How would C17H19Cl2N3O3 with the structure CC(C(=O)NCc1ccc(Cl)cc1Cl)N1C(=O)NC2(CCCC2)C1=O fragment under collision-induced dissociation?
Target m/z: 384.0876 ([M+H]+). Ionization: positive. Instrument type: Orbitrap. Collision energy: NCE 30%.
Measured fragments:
tall: 158.976 181.097. medium: 153.102. short: 176.003 209.092.
